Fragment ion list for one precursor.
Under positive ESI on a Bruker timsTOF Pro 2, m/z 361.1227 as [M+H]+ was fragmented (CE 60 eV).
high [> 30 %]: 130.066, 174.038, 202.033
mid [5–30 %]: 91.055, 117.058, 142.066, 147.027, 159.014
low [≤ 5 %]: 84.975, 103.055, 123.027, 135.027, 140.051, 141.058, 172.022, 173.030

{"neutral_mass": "360.1144", "precursor_ion": "C18H21N2O4S+", "fragments": "202.033 C11H8NOS+; 174.038 C10H8NS+; 173.030 C10H7NS+; 159.014 C9H5NS+; 91.055 C7H7+", "formula": "C18H20N2O4S", "rdbe": "10", "groups": "carboxylic acid; amide; benzene ring; thiazole", "smiles": "Cc1ccc(-c2nc(C(=O)N(CC(=O)O)C3CCOCC3)cs2)cc1", "name": "2-{1-[2-(4-methylphenyl)-1,3-thiazol-4-yl]-N-(oxan-4-yl)formamido}acetic acid"}
